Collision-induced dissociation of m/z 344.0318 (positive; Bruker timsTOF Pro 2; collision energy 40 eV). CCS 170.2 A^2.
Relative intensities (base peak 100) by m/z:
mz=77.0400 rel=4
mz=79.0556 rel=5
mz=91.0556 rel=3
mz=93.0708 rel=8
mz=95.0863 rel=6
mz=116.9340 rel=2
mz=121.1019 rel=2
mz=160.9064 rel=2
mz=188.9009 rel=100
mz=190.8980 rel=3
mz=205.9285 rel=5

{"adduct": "[M+H]+", "formula": "C14H18BrNO2S", "smiles": "O=C(NCC1CCC12CCOCC2)c1cc(Br)cs1"}
